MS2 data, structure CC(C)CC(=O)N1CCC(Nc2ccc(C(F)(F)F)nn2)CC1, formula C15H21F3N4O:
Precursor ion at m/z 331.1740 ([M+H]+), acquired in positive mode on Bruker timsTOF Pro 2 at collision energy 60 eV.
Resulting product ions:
82.066 / 298 C5H8N+; 84.082 / 999 C5H10N+; 89.021 / 130; 116.032 / 365; 144.038 / 444; 149.032 / 38 C5H4F3N2+; 155.042 / 32; 164.044 / 964 C5H5F3N3+; 174.028 / 32 C6H3F3N3+; 176.045 / 31 C6H5F3N3+; 190.058 / 28; 202.059 / 477 C8H7F3N3+
